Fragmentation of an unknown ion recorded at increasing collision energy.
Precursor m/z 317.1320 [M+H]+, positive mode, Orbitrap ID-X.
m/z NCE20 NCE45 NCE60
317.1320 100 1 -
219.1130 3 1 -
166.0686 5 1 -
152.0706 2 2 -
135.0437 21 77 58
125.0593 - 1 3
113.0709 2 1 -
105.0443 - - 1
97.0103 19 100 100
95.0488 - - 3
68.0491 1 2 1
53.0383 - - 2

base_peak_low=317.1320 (C17H21N2O2S+); base_peak_high=97.0103 (C5H5S+)
FRAGMENTS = 135.0437 C8H7O2+; 97.0103 C5H5S+
FORMULA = C17H20N2O2S
NAME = 4-methoxy-N-{1-[(thiophen-3-yl)methyl]pyrrolidin-3-yl}benzamide
SMILES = COc1ccc(C(=O)NC2CCN(Cc3ccsc3)C2)cc1
